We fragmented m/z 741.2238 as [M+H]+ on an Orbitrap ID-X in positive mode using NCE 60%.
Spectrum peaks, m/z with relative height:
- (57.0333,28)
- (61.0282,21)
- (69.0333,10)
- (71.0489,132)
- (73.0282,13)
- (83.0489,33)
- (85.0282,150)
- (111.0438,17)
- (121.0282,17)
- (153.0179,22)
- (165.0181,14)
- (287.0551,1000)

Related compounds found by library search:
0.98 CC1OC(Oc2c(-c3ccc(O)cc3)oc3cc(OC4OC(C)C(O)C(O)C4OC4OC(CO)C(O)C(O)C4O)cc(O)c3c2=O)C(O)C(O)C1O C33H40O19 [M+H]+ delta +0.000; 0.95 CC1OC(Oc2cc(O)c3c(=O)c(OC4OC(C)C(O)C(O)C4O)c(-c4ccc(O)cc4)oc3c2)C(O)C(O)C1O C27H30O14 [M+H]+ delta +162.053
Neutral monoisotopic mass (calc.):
740.2164
Candidate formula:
C33H40O19
Peak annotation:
287.0551 C15H11O6+, 85.0282 C4H5O2+, 71.0489 C4H7O+
What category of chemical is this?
Phenylpropanoids and polyketides > Flavonoids > Flavonoid glycosides
Natural-product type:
Shikimates and Phenylpropanoids; Flavonoids
What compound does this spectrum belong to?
Clitorin
What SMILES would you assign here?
CC1OC(OCC2OC(Oc3c(-c4ccc(O)cc4)oc4cc(O)cc(O)c4c3=O)C(OC3OC(C)C(O)C(O)C3O)C(O)C2O)C(O)C(O)C1O
Taxa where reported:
Lysimachia nummularia, Lysimachia fortunei, Lysimachia christinae, Ginkgo biloba, among others
